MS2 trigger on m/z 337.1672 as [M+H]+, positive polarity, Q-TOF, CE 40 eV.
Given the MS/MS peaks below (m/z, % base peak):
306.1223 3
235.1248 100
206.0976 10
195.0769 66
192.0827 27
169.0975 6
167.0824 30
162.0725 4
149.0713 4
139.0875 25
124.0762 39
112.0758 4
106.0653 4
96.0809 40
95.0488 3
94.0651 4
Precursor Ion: C16H22FN4O3+
Fragments: 235.1248 C13H16FN2O+, 206.0976 C12H13FNO+, 195.0769 C9H11N2O3+, 192.0827 C11H11FNO+, 169.0975 C8H13N2O2+, 124.0762 C7H10NO+, 106.0653 C7H8N+, 96.0809 C6H10N+
Formula: C16H21FN4O3
Smiles: CNC(=O)NC(=O)CN1CCC(C(=O)Nc2ccc(F)cc2)CC1
Name: N-(4-fluorophenyl)-1-{2-[(methylcarbamoyl)amino]-2-oxoethyl}piperidine-4-carboxamide
